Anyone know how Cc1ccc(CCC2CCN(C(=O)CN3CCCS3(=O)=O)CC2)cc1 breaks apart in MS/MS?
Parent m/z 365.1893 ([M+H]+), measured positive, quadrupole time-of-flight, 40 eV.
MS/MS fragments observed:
* 216.175 4.0 (C15H22N+)
* 204.175 6.8 (C14H22N+)
* 202.159 2.3 (C14H20N+)
* 136.024 5.0
* 134.028 100.0 (C4H8NO2S+)
* 70.065 6.3 (C4H8N+)
CCS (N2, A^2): 195.0
